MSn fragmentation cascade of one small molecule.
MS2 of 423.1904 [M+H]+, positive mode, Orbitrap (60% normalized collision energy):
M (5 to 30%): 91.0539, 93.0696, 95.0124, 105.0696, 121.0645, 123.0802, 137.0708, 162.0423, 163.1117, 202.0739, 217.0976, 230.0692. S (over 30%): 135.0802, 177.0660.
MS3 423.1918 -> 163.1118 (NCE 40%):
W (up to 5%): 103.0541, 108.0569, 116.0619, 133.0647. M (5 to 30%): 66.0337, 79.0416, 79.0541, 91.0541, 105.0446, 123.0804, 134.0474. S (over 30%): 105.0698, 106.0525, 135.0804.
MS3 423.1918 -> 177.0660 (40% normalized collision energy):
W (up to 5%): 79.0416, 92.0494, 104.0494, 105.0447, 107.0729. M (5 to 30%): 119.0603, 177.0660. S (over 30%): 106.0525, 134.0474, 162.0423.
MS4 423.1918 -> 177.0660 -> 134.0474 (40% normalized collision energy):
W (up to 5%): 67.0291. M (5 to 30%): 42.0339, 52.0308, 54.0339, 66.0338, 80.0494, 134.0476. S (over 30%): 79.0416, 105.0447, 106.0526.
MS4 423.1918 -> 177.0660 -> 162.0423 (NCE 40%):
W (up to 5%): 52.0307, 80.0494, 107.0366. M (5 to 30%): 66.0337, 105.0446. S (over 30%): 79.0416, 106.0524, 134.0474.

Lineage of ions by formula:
C24H27N2O5+ -(C13H12N2O4)-> C11H15O+
C24H27N2O5+ -(C15H18O3)-> C9H9N2O2+ -(C2H3O)-> C7H6N2O+
C24H27N2O5+ -(C15H18O3)-> C9H9N2O2+ -(CH3)-> C8H6N2O2+
{"formula": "C24H26N2O5", "smiles": "COc1ccc(NC(=O)c2ccco2)cc1NC(=O)COc1cc(C)ccc1C(C)C"}
